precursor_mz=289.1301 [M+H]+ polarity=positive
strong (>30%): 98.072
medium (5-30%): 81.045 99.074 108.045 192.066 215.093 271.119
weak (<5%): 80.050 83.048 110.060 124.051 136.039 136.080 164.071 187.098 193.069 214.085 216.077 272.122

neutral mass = 288.1222
candidate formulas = C14H16N4O3 (+2.0 ppm), C11H23ClF2N2S (-3.6 ppm), C11H20N4O3S (-9.7 ppm); 29 CHNOPSFCl formulas within 10 ppm
formula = C14H16N4O3
smiles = CCC(=O)Nc1ccc(O)c(C(=O)Nc2ccn(C)n2)c1
instrument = Bruker timsTOF Pro 2
collision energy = 40 eV
ccs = 171.8
